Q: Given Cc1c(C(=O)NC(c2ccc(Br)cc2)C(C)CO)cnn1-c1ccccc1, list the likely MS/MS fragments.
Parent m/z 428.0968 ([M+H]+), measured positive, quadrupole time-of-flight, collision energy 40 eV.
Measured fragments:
<peak mz="118.0666" i="2"/>
<peak mz="130.0775" i="16"/>
<peak mz="159.0925" i="11"/>
<peak mz="168.9656" i="46"/>
<peak mz="185.0716" i="100"/>
<peak mz="202.0982" i="29"/>
<peak mz="208.9972" i="3"/>
Collision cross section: 201.2
